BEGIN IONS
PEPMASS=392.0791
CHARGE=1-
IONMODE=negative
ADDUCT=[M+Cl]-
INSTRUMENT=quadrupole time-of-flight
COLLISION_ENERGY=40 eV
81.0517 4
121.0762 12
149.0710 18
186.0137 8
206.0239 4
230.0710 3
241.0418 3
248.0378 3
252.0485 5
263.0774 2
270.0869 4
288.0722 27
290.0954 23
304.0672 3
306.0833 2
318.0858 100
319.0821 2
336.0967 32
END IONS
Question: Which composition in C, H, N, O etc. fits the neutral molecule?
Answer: C16H15F4N3O2
Question: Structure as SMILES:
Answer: C1CC(NC(=O)c2cc(C(F)(F)F)ccc2F)(c2nc(C)c[nH]2)CO1
